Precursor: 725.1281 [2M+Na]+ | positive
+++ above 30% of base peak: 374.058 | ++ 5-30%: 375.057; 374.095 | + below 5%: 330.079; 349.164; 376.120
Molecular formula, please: C15H14FN3O4S
MS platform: Bruker timsTOF Pro 2
Which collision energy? 20 eV
